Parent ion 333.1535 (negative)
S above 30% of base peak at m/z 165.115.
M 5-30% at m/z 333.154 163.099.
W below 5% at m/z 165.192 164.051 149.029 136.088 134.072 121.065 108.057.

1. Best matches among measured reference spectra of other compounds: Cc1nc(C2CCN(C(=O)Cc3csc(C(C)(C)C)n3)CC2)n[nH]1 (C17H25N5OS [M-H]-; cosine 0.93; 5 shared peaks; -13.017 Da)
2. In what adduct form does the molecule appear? [M-H]-
3. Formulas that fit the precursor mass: C17H20F2N4O (+0.8 ppm), C13H27N4O2PS (+4.6 ppm), C16H24F2O5 (+4.8 ppm); 41 CHNOPSFCl formulas within 10 ppm
4. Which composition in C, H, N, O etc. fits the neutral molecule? C17H20F2N4O
5. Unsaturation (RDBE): 9
6. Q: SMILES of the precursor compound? Cc1nc(C2CCN(C(=O)C(C)c3c(F)cccc3F)CC2)n[nH]1
7. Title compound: 2-(2,6-difluorophenyl)-1-[4-(5-methyl-1H-1,2,4-triazol-3-yl)piperidin-1-yl]propan-1-one
8. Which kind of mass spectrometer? Bruker timsTOF Pro 2
9. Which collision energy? stepped 20/40/60 eV
10. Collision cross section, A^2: 183.1
